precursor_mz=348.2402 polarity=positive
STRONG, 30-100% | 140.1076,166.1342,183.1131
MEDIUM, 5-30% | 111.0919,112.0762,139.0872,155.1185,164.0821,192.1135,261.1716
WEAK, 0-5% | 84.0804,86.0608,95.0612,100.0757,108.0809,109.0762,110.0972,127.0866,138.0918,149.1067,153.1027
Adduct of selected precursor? [M+H]+. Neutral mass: 347.2321. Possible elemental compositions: C18H29N5O2 (+2.3 ppm), C17H33NO6 (+6.2 ppm), C13H27F2N9 (-8.1 ppm), C23H29N3 (-9.3 ppm), C16H28F3N5 (+9.3 ppm); 13 CHNOPSFCl formulas within 10 ppm. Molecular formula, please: C18H29N5O2. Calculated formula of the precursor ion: C18H30N5O2+. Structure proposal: Cn1cncc1C1CCN(C(=O)NCC2(N3CCOCC3)CC2)CC1. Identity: 4-(1-methyl-1H-imidazol-5-yl)-N-{[1-(morpholin-4-yl)cyclopropyl]methyl}piperidine-1-carboxamide. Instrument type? Bruker timsTOF Pro 2. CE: 40 eV. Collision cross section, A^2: 175.9.
